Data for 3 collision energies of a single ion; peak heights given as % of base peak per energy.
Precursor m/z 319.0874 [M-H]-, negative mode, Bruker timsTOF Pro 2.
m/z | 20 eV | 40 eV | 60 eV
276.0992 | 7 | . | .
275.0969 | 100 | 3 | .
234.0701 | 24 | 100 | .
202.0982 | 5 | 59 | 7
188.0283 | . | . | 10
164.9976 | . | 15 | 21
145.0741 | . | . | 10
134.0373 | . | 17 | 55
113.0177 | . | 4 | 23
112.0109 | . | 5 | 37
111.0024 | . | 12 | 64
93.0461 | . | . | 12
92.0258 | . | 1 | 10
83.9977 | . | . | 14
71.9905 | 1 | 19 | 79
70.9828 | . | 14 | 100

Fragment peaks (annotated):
275.0969 C13H15N4OS-, 134.0373 C6H4N3O-, 113.0177 C4H5N2S-, 112.0109 C4H4N2S-, 111.0024 C4H3N2S-, 93.0461 C5H5N2-
Elemental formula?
C14H16N4O3S
Resolved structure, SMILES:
O=C(O)c1csc(CNC(=O)c2ccnn2C2CCCC2)n1
